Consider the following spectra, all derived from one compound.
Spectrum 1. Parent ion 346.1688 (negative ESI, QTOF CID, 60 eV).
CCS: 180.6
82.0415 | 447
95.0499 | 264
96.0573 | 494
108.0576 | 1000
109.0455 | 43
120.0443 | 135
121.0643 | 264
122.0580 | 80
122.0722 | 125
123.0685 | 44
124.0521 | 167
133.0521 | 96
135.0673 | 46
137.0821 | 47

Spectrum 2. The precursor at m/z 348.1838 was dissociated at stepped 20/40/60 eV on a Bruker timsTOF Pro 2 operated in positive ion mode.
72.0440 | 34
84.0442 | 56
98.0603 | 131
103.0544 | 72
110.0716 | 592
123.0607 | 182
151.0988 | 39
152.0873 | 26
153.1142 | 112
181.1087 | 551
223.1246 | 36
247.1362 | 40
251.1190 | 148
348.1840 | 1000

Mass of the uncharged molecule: 347.1761 from 346.1688 as [M-H]-; 347.1765 from 348.1838 as [M+H]+.
{"formula": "C17H22FN5O2", "fragments": "from the [M+H]+ precursor, 251.1190 C13H16FN2O2+, 181.1087 C8H13N4O+, 123.0607 C8H8F+, 110.0716 C5H8N3+, 98.0603 C5H8NO+", "smiles": "Cc1n[nH]c(C2CN(CC(=O)NCCc3ccc(F)cc3)CCO2)n1"}
